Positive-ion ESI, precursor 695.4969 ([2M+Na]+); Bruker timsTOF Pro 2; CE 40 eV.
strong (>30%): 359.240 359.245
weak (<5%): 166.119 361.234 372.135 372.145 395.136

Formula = C18H32N4O2
Precursor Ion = C36H64N8NaO4+
